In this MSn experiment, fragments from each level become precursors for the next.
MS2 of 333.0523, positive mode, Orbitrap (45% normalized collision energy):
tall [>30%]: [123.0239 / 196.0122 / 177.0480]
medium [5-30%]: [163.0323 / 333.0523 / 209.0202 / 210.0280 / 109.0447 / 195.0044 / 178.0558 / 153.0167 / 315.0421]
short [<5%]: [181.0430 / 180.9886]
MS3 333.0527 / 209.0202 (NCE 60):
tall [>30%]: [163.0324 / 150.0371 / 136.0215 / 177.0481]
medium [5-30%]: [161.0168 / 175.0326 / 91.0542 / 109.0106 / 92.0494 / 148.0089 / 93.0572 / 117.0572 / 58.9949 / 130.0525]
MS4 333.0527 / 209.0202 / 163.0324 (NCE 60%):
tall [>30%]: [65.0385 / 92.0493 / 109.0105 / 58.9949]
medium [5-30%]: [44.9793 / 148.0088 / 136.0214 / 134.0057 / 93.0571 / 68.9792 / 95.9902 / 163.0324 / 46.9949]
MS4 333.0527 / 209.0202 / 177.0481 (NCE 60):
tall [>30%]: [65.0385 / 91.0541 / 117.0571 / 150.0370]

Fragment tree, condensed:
C16H14FN2OS2+, minus C7H5FO gives C9H9N2S2+, minus CH2S gives C8H7N2S+
C16H14FN2OS2+, minus C7H5FO gives C9H9N2S2+, minus S gives C9H9N2S+
Adduct	[M+H]+
Formula	C16H13FN2OS2
Smiles	Cc1sc2ncnc(SCC(=O)c3ccccc3F)c2c1C
